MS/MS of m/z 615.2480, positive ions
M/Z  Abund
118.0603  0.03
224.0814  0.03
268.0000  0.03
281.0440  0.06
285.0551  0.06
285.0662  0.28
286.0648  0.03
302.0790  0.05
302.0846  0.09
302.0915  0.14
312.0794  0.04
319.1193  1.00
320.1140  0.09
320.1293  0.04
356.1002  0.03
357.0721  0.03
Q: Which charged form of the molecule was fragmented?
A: [2M+Na]+
Q: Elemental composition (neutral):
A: C13H17FN4O3
Q: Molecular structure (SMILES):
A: NC(=O)C(NC(=O)NCCCc1cccc(F)c1)C(N)=O
Q: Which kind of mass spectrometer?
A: Bruker timsTOF Pro 2
Q: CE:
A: 40 eV
